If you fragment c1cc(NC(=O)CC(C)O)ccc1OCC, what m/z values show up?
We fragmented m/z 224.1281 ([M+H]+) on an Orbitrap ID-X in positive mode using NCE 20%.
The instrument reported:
S, >30%: 136.0757 [C8H10NO+], 138.0914 [C8H12NO+], 164.0706 [C9H10NO2+], 206.1179 [C12H16NO2+]
M, 5-30%: 108.0444 [C6H6NO+], 224.1284 [C12H18NO3+]
W, <5%: 87.0440 [C4H7O2+], 110.0601 [C6H8NO+]
